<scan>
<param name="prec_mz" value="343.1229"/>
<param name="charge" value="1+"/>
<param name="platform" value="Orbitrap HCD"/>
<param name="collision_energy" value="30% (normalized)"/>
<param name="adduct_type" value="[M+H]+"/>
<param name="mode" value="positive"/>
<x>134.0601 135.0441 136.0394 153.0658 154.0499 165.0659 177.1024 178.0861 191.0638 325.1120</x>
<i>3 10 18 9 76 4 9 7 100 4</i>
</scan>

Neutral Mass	342.1150
Precursor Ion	C17H19N4O2S+
Fragments	191.0638 C10H11N2S+; 153.0658 C7H9N2O2+; 136.0394 C7H6NO2+
Formula	C17H18N4O2S
Rdbe	11
Groups	amide, pyridine, thiophene, pyrazole
Smiles	Cn1cc(-c2ccc(CCNC(=O)c3cccn(C)c3=O)s2)cn1
Name	1-methyl-N-{2-[5-(1-methyl-1H-pyrazol-4-yl)thiophen-2-yl]ethyl}-2-oxo-1,2-dihydropyridine-3-carboxamide
